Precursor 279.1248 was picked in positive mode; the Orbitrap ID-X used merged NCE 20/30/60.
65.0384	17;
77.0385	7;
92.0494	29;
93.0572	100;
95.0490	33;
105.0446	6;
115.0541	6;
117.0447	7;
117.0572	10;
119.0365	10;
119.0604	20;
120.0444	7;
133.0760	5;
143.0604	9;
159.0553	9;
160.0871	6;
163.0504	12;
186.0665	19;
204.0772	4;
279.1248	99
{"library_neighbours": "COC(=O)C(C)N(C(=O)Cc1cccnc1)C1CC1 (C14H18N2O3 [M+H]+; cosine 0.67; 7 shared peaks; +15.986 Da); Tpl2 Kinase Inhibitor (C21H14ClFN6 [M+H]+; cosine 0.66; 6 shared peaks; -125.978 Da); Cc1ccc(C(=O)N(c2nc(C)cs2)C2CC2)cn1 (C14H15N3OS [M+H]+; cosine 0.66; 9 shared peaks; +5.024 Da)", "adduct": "[M+H]+", "candidate_formulas": "C13H23FOS2 (+0.3 ppm), C8H16ClFN8 (+1.7 ppm), C16H14N4O (+2.7 ppm), C8H15F5N4O (+3.3 ppm); 12 CHNOPSFCl formulas within 5 ppm", "formula": "C16H14N4O", "diagnostic_ions": "77.0385 = phenyl", "class": "Amino acids, peptides, and analogues", "smiles": "CC1=NN(c2ccccc2)C(=O)C1N=Nc1ccccc1"}
